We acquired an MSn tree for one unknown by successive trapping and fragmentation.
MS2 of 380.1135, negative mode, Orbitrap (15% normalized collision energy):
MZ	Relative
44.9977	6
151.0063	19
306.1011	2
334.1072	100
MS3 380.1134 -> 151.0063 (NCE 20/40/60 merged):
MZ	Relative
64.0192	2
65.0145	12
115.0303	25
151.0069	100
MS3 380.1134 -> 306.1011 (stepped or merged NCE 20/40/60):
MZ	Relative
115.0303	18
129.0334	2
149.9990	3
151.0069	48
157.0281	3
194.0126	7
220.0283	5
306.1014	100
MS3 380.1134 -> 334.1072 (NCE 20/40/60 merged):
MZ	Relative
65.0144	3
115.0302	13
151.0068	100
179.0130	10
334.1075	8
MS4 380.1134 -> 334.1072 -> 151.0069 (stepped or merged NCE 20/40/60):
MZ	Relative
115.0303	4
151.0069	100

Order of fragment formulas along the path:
C16H19ClN5O4- -(CH2O2)-> C15H17ClN5O2-
1. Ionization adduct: [M+HCOO]-
2. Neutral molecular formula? C15H18ClN5O2
3. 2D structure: CC1(C)CC(NC(=O)c2ccc(-n3cnnn3)cc2Cl)CCO1
4. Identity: 2-chloro-N-(2,2-dimethyloxan-4-yl)-4-(1H-1,2,3,4-tetrazol-1-yl)benzamide
